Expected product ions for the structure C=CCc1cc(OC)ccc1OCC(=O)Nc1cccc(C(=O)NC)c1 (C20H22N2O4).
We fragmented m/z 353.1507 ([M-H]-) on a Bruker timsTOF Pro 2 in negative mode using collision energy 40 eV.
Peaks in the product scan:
92.051 2 C6H6N-
148.053 100 C9H8O2-
149.072 10 C8H9N2O-
163.077 3 C10H11O2-
189.067 4 C10H9N2O2-
265.098 6 C16H13N2O2-
280.123 11 C17H16N2O2-
Ion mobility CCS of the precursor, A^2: 194.7
